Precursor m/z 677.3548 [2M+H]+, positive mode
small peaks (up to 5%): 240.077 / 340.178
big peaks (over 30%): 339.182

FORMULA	C19H22N4O2
RDBE	11
SMILES	Cc1nccc(C(=O)Nc2ccc(C(=O)N3CCCCCC3)cc2)n1
INSTRUMENT	Bruker timsTOF Pro 2
COLLISION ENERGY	40 eV
CCS	272.0
